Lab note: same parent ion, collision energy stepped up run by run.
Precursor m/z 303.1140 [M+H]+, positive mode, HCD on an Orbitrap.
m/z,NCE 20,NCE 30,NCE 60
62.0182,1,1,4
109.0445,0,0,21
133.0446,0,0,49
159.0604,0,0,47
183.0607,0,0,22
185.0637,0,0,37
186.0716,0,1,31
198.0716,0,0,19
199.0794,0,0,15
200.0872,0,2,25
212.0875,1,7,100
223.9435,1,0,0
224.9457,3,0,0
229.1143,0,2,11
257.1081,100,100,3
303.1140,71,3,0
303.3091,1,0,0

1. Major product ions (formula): 257.1081 C15H14FN2O+; 229.1143 C14H14FN2+; 133.0446 C9H6F+; 109.0445 C7H6F+
2. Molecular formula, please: C16H15FN2O3
3. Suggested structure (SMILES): O=C(NCCCc1cccc(F)c1)c1ccnc(C(=O)O)c1
